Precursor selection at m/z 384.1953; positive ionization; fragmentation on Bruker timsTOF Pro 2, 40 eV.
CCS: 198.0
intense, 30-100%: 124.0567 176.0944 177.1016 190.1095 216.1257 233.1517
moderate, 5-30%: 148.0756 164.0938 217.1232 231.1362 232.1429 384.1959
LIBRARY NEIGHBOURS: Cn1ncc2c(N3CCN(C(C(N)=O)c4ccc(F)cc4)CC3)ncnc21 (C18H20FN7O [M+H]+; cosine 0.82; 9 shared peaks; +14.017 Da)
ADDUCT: [M+H]+
CANDIDATE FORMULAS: C18H27ClFN5O (-2.1 ppm), C19H22FN7O (+2.7 ppm), C20H27F2NO4 (-7.3 ppm); 62 CHNOPSFCl formulas within 10 ppm
FORMULA: C19H22FN7O
SMILES: Cc1nc(N2CCN(C(C(N)=O)c3ccc(F)cc3)CC2)c2cnn(C)c2n1
